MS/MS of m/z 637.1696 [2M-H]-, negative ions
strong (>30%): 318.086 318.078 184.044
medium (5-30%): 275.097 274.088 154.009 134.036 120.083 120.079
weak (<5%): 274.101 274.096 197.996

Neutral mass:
319.0878
What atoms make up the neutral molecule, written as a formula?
C16H17NO4S
For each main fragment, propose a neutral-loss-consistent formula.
184.044 C8H10NO2S-, 154.009 C7H6O2S-, 120.083 C8H10N-
Report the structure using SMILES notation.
c1ccccc1N(CC)S(=O)(=O)c1cc(C(=O)O)ccc1C
Which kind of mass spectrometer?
Bruker timsTOF Pro 2
Collision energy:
40 eV
CCS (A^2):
238.6
